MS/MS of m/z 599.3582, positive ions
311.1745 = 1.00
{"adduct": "[2M+Na]+", "formula": "C17H24N2O2", "instrument": "Bruker timsTOF Pro 2", "collision_energy": "40 eV", "ccs": "246.6"}
